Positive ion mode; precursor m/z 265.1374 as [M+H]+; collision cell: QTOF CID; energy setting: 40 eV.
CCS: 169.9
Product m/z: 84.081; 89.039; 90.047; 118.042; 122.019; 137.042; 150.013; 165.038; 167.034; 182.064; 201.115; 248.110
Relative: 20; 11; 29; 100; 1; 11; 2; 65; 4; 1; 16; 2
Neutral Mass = 264.1296
Precursor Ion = C14H21N2OS+
Fragments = 201.115 C13H15NO+, 165.038 C9H9OS+, 118.042 C8H6O+, 90.047 C7H6+, 84.081 C5H10N+
Formula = C14H20N2OS
Smiles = CSCc1ccc(C(=O)N2CCCC2CN)cc1
